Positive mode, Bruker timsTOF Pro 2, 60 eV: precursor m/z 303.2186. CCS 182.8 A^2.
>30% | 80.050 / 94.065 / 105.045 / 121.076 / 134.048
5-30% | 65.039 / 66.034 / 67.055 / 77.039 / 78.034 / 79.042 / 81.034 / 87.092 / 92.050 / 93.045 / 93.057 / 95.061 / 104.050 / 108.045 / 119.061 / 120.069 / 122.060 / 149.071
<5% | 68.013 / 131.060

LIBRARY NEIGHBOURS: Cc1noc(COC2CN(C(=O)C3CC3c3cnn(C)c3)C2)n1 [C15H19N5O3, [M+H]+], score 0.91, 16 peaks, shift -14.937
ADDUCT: [M+H]+
FORMULA: C17H26N4O
FRAGMENTS: 105.045 C6H5N2+; 94.065 C6H8N+; 80.050 C5H6N+
GROUPS: amide, tertiary amine, piperazine, pyrazole
SMILES: Cn1cc(C2CC2C(=O)N2CCN(C3CCCC3)CC2)cn1
